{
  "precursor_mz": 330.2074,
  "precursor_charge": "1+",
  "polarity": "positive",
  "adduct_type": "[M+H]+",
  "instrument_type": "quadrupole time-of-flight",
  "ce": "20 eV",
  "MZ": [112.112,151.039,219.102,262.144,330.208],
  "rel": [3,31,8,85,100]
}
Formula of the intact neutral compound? C20H27NO3. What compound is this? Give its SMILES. COc1cc(C(=O)N2CCCC2C2CC2)ccc1OC1CCCC1.
